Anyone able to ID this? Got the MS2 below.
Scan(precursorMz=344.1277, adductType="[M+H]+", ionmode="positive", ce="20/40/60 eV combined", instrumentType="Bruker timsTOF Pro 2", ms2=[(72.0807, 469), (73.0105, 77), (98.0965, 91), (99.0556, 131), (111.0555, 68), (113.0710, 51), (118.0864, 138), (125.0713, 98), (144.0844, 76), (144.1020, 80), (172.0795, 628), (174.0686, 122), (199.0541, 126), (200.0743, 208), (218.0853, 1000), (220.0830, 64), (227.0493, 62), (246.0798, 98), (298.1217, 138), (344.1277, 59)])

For [M+H]+ the neutral molecule weighs 344.1277 - 1.0073 = 343.1204.
10 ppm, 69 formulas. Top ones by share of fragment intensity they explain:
C14H21N3O5S +0.7 ppm, 98%
C12H23F2N3O2S2 +1.3 ppm, 93%
C11H22FN3O6S -2.7 ppm, 90%
C9H22ClN7O3S +3.2 ppm, 93%
C12H26NO6PS -4.1 ppm, 80%
Note: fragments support C14H21N3O5S best. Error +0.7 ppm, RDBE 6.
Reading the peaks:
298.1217 C13H20N3O3S+, loss of formic acid (or H2O + CO) (CH2O2)
218.0853 C9H16NO3S+, loss of C5H6N2O2
200.0743 C9H14NO2S+, loss of C5H8N2O3
199.0541 C8H11N2O2S+, loss of C6H11NO3
172.0795 C8H14NOS+, loss of C6H8N2O4
125.0713 C6H9N2O+, loss of C8H13NO4S
118.0864 C5H12NO2+, loss of C9H10N2O3S
99.0556 C4H7N2O+, loss of C10H15NO4S
72.0807 C4H10N+, loss of C10H12N2O5S; valine immonium
Which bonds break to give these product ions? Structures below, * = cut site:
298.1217 *C(NC(=O)CSC(C)C(=O)Nc1cc(C)on1)C(C)C
218.0853 *C(C)SCC(=O)NC(C(=O)O)C(C)C
199.0541 *CSC(C)C(=O)Nc1cc(C)on1
172.0795 *C(C)SCC(=O)NC(*)C(C)C
These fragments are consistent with (2S)-3-methyl-2-[2-({1-[(5-methyl-1,2-oxazol-3-yl)carbamoyl]ethyl}sulfanyl)acetamido]butanoic acid, C14H21N3O5S (Cc1cc(NC(=O)C(C)SCC(=O)NC(C(=O)O)C(C)C)no1).
